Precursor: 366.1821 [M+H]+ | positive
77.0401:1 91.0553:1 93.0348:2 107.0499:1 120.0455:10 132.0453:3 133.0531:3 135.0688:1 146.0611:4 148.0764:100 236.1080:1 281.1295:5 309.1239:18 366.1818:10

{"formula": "C21H23N3O3", "precursor_ion": "C21H24N3O3+", "fragments": "309.1239 C18H17N2O3+, 148.0764 C9H10NO+, 120.0455 C7H6NO+", "rdbe": "12", "smiles": "O=C(CN1CCOc2ccccc21)NCc1cccc(C(=O)NC2CC2)c1", "instrument": "Bruker timsTOF Pro 2", "collision_energy": "20/40/60 eV combined", "ccs": "187.5"}
